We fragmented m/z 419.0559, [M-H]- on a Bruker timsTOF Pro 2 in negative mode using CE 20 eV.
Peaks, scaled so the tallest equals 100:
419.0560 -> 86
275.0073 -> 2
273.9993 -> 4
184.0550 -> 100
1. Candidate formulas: C16H16ClF3N4O2S (-0.7 ppm), C18H15F2N4O2PS (+2.5 ppm), C18H23Cl2O5P (-6.8 ppm), C21H18ClFO4S (+8.0 ppm); 305 CHNOPSFCl formulas within 10 ppm
2. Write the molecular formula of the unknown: C16H16ClF3N4O2S
3. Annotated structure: O=C(NCc1ccc(Cl)c(C(F)(F)F)c1)Nc1nnc(C2CCOCC2)s1
